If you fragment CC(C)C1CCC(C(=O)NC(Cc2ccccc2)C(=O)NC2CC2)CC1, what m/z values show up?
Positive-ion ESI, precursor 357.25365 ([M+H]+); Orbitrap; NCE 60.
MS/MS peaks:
above 30% of base peak: 69.06947, 120.08031
5-30%: 55.05395, 57.06958, 83.08511
below 5%: 58.06480, 103.05381, 125.13207
